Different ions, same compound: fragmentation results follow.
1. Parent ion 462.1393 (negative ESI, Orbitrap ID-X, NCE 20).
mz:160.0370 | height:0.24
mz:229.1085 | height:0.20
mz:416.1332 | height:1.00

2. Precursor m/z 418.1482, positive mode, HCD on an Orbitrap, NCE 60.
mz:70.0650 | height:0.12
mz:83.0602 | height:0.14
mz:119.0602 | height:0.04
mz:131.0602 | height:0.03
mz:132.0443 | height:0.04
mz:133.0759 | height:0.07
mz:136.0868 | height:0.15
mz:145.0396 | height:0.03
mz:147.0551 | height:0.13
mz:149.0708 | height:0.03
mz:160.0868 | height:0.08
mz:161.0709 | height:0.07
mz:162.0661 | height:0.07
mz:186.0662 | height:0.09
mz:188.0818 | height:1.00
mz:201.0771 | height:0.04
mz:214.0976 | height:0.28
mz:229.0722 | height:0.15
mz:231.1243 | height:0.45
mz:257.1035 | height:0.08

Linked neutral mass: 417.1411 from 462.1393 as [M+HCOO]-; 417.1409 from 418.1482 as [M+H]+
Determine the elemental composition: C20H18F3N5O2. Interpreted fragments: from the [M+H]+ precursor, 231.1243 C12H15N4O+, 229.0722 C11H9N4O2+, 214.0976 C12H12N3O+, 188.0818 C10H10N3O+, 136.0868 C7H10N3+. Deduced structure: N1(C(=O)Nc2ccc(C(F)(F)F)cc2)CCN(c2ccc(-c3ccco3)nn2)CC1.
